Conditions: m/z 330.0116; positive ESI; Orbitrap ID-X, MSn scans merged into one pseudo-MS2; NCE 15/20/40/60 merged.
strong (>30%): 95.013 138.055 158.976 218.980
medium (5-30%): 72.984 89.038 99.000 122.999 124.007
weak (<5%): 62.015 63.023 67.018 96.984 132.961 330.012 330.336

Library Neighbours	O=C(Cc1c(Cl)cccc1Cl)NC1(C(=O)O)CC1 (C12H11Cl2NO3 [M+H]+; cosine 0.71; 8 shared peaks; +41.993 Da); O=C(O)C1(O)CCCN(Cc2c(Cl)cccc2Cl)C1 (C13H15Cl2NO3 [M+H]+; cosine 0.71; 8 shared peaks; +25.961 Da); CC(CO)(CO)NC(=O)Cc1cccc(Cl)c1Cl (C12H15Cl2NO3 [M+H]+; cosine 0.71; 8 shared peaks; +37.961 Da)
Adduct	[M+H]+
Candidate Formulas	C14H13Cl2NO2S (-0.2 ppm), C8H12Cl2F3NO5 (-0.4 ppm), C12H9ClFN3O3S (+1.8 ppm); 50 CHNOPSFCl formulas within 5 ppm
Formula	C14H13Cl2NO2S
Smiles	O=C(NCCSCc1c(Cl)cccc1Cl)c1ccco1
